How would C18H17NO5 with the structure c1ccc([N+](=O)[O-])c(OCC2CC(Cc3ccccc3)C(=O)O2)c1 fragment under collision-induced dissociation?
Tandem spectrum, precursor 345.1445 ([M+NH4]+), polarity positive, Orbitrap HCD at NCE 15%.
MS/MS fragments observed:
91.0544 20; 117.0701 27; 122.0238 63; 129.0699 167; 133.0648 119; 143.0856 732; 145.0649 934; 161.0961 28; 171.0806 389; 189.0913 999; 328.1183 904; 345.1446 42
